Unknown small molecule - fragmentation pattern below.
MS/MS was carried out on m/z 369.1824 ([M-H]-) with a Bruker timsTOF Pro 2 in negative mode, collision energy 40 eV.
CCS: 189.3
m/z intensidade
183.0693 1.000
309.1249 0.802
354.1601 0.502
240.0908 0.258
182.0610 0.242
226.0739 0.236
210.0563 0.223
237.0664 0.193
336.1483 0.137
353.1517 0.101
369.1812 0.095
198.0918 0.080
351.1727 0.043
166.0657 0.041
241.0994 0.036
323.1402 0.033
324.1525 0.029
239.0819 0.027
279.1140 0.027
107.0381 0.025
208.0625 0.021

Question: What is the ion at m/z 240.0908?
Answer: C14H12N2O2-
Question: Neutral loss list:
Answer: CH3 (a methyl radical) to 354.1601
Question: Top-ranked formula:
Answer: C21H26N2O4
Question: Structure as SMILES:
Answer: COc1ccccc1Nc1ccccc1C(=O)NCC1(CCO)CCOC1
